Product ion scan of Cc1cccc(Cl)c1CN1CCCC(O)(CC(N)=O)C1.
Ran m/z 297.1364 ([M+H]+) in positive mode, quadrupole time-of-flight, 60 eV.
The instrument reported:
LARGE (>30%): m/z 139.0318 [C8H8Cl+]	103.0548 [C8H7+]	77.0392 [C6H5+]
MEDIUM (5-30%): m/z 104.0622 [C8H8+]	102.0469 [C8H6+]
SMALL (<5%): m/z 96.0815 [C6H10N+]
